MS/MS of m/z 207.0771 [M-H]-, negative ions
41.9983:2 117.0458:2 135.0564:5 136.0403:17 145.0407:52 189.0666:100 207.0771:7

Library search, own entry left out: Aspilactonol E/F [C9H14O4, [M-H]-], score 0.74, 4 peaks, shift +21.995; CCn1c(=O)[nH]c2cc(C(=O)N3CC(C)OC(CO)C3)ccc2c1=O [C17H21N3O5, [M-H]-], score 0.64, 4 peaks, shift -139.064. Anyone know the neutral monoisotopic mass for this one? 208.0848. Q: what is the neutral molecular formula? C10H12N2O3. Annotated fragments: 189.0666 C10H9N2O2-, 145.0407 C8H5N2O-, 135.0564 C7H7N2O-. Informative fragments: 41.9983 = cyanate. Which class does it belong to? Benzoic acids and derivatives. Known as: Anthraniloylalanin. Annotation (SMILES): CC(NC(=O)c1ccccc1N)C(=O)O. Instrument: Orbitrap ID-X. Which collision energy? 20% (normalized).
